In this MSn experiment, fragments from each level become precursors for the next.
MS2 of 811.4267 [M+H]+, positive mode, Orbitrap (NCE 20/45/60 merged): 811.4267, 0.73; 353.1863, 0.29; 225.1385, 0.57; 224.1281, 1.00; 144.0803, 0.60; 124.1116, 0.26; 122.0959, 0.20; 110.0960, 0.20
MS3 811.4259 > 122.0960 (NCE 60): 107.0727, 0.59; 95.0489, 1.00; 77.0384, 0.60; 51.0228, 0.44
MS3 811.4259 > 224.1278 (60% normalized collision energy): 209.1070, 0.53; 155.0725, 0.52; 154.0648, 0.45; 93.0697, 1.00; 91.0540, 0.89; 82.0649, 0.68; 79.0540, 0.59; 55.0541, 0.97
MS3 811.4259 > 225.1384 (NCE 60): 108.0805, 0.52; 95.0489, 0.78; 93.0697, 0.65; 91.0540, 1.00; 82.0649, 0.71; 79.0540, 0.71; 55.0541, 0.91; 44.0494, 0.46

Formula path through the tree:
C46H59N4O9+ -(C38H47N3O9)-> C8H12N+
C46H59N4O9+ -(C34H41N3O6)-> C12H18NO3+
C46H59N4O9+ -(C31H42N2O9)-> C15H17N2+
Which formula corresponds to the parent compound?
C46H58N4O9
Which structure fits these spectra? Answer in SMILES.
CCC1(O)CC2CN(CCc3c([nH]c4ccccc34)C(C(=O)OC)(c3cc4c(cc3OC)N(C)C3C(O)(C(=O)OC)C(OC(C)=O)C5(CC)C=CCN6CCC43C65)C2)C1
Structure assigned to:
vinblastine
Genus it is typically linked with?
Catharanthus
